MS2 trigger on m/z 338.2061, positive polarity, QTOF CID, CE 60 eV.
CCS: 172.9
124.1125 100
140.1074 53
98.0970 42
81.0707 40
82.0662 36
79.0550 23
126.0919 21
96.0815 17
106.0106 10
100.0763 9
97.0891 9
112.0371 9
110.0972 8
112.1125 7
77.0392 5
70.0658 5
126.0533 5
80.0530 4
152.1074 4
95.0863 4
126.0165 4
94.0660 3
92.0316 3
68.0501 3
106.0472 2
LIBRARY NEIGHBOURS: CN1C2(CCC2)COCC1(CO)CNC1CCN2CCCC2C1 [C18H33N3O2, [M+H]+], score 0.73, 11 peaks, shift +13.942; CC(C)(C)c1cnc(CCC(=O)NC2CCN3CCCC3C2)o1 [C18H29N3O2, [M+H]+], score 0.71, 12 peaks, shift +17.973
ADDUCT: [M+H]+
CANDIDATE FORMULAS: C15H26F3N3O2 (+3.3 ppm), C13H23N9O2 (+4.0 ppm), C10H24F5N7 (-7.4 ppm), C8H23F4N9O (+7.9 ppm), C16H32ClNO4 (-9.4 ppm); 25 CHNOPSFCl formulas within 10 ppm
FORMULA: C15H26F3N3O2
SMILES: CC(C(=O)NCC(F)(F)F)N1CCCCC1CN1CCOCC1
